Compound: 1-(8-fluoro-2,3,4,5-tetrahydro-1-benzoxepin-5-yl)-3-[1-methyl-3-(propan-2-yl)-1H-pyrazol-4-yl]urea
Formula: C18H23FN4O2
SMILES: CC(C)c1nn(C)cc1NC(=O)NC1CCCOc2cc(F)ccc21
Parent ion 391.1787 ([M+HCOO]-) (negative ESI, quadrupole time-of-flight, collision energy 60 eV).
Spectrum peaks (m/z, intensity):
138.1013 / 0.030
138.0358 / 0.113 C7H5FNO-
123.0795 / 0.274
111.0253 / 1.000 C6H4FO-
91.0186 / 0.038 C6H3O-
Collision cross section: 200.4
